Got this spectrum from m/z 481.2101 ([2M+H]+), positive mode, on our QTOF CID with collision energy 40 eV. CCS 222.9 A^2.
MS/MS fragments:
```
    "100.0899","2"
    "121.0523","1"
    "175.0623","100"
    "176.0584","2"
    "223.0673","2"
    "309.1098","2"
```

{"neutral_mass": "240.1011", "formula": "C13H12N4O", "rdbe": "10", "smiles": "C1=CC2CC1CC2c1nc(-c2cnccn2)no1", "name": "2-(5-{bicyclo[2.2.1]hept-5-en-2-yl}-1,2,4-oxadiazol-3-yl)pyrazine"}
